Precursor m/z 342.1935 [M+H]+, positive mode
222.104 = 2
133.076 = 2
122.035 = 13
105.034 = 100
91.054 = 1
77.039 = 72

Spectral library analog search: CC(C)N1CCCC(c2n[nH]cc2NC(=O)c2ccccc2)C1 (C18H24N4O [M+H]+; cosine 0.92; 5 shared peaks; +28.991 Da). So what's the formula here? C18H23N5O2. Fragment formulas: 122.035 C5H4N3O+, 105.034 C7H5O+, 77.039 C6H5+. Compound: 3-(4-benzamido-1H-pyrazol-3-yl)-N-ethylpiperidine-1-carboxamide. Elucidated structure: n1[nH]cc(NC(=O)c2ccccc2)c1C1CCCN(C(=O)NCC)C1. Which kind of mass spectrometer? Bruker timsTOF Pro 2. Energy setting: 60 eV. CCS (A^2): 182.9.
